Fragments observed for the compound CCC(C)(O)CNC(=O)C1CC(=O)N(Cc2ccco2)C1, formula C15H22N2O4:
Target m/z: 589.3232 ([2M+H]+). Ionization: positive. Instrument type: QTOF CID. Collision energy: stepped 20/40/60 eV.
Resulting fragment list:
(81.034 | 55)
(112.040 | 3)
(141.065 | 2)
(180.100 | 2)
(195.113 | 2)
(209.129 | 44)
(210.128 | 2)
(227.141 | 33)
(277.154 | 46)
(295.166 | 100)
Ion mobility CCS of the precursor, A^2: 237.8
